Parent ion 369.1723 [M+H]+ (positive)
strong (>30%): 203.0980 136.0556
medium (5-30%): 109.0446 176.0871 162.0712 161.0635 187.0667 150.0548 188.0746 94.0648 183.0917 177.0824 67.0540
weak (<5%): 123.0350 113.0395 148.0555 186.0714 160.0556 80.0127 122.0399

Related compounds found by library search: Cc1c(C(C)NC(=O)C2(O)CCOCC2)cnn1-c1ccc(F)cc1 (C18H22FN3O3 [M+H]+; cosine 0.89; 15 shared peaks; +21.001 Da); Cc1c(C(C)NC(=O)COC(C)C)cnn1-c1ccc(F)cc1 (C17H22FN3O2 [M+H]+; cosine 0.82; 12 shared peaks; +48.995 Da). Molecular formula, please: C20H21FN4O2. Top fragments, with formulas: 203.0980 C12H12FN2+; 187.0667 C11H8FN2+; 109.0446 C7H6F+. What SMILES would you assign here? Cc1c(C(C)NC(=O)c2onc3c2CCCC3)cnn1-c1ccc(F)cc1. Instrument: Orbitrap ID-X. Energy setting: 60% (normalized).
